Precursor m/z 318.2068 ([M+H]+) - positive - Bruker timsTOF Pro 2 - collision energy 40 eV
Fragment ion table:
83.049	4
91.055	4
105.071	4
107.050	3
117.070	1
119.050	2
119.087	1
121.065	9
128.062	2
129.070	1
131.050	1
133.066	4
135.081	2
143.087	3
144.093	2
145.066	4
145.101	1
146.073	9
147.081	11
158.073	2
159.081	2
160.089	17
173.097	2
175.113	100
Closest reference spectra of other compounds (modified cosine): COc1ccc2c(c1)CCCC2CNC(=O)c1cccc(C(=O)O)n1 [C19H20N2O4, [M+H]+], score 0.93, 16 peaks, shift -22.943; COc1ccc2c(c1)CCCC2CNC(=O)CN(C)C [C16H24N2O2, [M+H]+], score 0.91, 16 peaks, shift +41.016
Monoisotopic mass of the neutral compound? 317.1991
Formula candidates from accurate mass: C19H27NO3 (+1.4 ppm), C17H29F2NS (+2.0 ppm), C14H27F4NO2 (+5.5 ppm), C17H24FN5 (-6.5 ppm), C16H31NO3S (-9.3 ppm); 13 CHNOPSFCl formulas within 10 ppm
Candidate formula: C19H27NO3
Detected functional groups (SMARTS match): amide; methoxy; benzene ring
Suggested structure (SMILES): COc1ccc2c(c1)CCCC2CNC(=O)CCC1CCOC1
What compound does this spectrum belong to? N-[(6-methoxy-1,2,3,4-tetrahydronaphthalen-1-yl)methyl]-3-(oxolan-3-yl)propanamide
